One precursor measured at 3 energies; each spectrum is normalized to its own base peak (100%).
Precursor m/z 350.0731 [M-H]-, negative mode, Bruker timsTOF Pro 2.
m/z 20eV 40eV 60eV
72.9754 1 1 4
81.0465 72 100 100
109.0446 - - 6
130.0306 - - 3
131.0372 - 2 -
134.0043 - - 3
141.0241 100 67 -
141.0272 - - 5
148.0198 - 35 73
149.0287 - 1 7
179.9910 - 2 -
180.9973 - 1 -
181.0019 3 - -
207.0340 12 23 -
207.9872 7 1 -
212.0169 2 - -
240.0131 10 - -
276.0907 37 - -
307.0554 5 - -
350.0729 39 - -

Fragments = 141.0241 C4H5N4S-
Formula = C14H14FN5O3S
Smiles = COC(=O)c1cc(NC(=O)CSc2nnnn2C2CC2)ccc1F
